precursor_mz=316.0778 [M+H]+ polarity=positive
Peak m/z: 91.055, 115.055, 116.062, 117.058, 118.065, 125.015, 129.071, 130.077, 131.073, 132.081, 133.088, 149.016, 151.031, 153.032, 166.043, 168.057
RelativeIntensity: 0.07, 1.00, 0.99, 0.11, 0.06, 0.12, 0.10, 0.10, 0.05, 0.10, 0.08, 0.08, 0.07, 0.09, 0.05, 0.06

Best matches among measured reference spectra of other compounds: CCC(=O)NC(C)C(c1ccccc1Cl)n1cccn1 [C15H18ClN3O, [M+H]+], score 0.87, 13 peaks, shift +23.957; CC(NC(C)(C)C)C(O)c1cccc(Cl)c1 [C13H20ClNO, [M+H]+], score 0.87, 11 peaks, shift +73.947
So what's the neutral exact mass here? 315.0696
Possible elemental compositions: C14H18ClNO3S (+3.0 ppm), C8H16F2N5O2PS (-8.0 ppm), C10H14N5O5P (-8.7 ppm); 60 CHNOPSFCl formulas within 10 ppm
Formula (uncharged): C14H18ClNO3S
Total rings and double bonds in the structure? 6
What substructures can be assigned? amide; sulfone; benzene ring; aryl chloride
In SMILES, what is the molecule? C(C(=O)NC1CC1c1cccc(Cl)c1)S(=O)(=O)CCC
Which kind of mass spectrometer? Bruker timsTOF Pro 2
Which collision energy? 60 eV
CCS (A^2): 173.0
